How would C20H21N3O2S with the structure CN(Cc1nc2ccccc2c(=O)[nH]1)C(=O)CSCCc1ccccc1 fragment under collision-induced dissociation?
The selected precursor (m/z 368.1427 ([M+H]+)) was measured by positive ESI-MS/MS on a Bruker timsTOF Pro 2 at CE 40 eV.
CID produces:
{"mzs": [105.0699,117.0701,147.0560,151.0582,190.0985],
 "intensities": [12,4,100,5,27]}
